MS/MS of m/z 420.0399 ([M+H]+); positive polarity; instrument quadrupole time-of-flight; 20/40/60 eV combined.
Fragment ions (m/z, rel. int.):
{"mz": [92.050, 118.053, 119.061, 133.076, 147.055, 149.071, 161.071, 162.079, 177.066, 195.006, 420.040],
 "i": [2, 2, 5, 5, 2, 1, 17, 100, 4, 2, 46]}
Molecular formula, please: C16H13ClF3N3O3S. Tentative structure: FC(F)(F)c1ccc(Cl)c(NS(=O)(=O)c2ccc3c(c2)n(C)c(=O)n3C)c1.
